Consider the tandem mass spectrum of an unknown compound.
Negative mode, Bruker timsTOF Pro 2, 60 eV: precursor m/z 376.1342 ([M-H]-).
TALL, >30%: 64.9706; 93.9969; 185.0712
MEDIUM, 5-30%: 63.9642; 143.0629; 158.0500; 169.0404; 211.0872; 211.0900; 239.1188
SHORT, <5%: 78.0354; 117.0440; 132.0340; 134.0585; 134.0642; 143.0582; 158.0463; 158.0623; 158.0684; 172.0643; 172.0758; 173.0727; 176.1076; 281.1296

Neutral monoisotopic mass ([M-H]-): 376.1342 + 1.0073 = 377.1415 Da
Formula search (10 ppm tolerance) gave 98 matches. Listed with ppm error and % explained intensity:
C18H23N3O4S +1.5 ppm, 100%
C16H28NO5PS -2.9 ppm, 100%
C14H27F3NO3PS +3.6 ppm, 98%
Candidate C18H23N3O4S preferred (+1.5 ppm, RDBE 9); candidates such as C16H28NO5PS achieve the same coverage only with more heteroatom kinds.
Here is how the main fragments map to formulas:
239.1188 C15H15N2O-, loss of C3H7NO3S
211.0872 C13H11N2O-, loss of C5H11NO3S
185.0712 C11H9N2O-, loss of C7H13NO3S
93.9969 CH4NO2S-, loss of C17H18N2O2
64.9706 HO2S-, loss of C18H21N3O2
Bond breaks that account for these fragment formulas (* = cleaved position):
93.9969 *S(=O)(=O)NC
Solution: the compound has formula C18H23N3O4S and SMILES CNS(=O)(=O)c1cc(C(=O)N2CCCCCC2c2ccncc2)c(C)o1.
